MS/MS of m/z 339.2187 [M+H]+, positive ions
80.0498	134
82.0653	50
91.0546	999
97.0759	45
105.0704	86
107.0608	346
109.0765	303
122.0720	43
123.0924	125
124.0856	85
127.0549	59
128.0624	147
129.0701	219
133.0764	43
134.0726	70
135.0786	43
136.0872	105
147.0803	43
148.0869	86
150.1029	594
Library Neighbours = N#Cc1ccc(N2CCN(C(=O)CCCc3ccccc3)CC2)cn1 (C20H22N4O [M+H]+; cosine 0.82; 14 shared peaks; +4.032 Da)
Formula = C20H26N4O
Rdbe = 10
Smiles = Cc1cnc(C)c(N2CCN(C(=O)CCCc3ccccc3)CC2)n1
Instrument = Bruker timsTOF Pro 2
Collision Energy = 60 eV
Ccs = 174.5
